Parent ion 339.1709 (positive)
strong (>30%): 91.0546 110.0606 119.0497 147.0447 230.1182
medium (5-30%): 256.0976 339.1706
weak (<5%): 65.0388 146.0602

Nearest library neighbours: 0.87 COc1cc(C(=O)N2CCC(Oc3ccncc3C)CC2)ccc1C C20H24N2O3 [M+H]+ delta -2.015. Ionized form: [M+H]+. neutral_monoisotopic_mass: 338.1630. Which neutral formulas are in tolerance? C20H22N2O3 (+1.7 ppm), C12H23F5N2O3 (+2.2 ppm), C17H26ClF3O (+3.5 ppm), C16H18N8O (+9.7 ppm); 44 CHNOPSFCl formulas within 10 ppm. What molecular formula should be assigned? C20H22N2O3. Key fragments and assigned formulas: 230.1182 C14H16NO2+, 147.0447 C9H7O2+, 110.0606 C6H8NO+. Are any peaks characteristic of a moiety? 91.0546 = benzyl/tropylium. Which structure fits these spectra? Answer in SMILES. c1cc2c(cc1C(=O)N1CCC(Oc3ccncc3C)CC1)COC2. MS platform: Bruker timsTOF Pro 2. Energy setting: 20/40/60 eV combined. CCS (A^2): 196.2.
